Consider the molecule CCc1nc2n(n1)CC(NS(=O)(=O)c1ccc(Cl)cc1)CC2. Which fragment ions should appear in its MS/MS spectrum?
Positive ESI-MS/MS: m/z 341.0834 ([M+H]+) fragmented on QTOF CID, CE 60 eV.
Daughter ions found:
m/z 96.0562 intensité 14 C4H6N3+
m/z 109.0646 intensité 6
m/z 111.0006 intensité 41
m/z 111.0798 intensité 100
m/z 124.0881 intensité 83 C6H10N3+
m/z 135.0800 intensité 7
m/z 137.0855 intensité 10
m/z 138.1036 intensité 45 C7H12N3+
m/z 148.0880 intensité 9
m/z 150.1034 intensité 18 C8H12N3+
m/z 151.1008 intensité 6
m/z 165.1144 intensité 6 C8H13N4+
